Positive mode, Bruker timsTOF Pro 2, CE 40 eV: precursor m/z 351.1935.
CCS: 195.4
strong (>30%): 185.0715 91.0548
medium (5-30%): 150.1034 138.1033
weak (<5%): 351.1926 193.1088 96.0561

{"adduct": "[M+H]+", "neutral_mass": "350.1855", "candidate_formulas": "C18H35ClS2 (-1.8 ppm), C19H22N6O (+2.0 ppm), C18H26N2O5 (+5.9 ppm), C13H27ClN6O3 (+8.3 ppm), C17H32Cl2N2O (-8.4 ppm); 42 CHNOPSFCl formulas within 10 ppm", "formula": "C19H22N6O", "groups": "amide; benzene ring; pyrazole", "smiles": "O=C(NCc1nnc2n1CCCCC2)c1cnn(Cc2ccccc2)c1", "name": "1-benzyl-N-({5H,6H,7H,8H,9H-[1,2,4]triazolo[4,3-a]azepin-3-yl}methyl)-1H-pyrazole-4-carboxamide"}
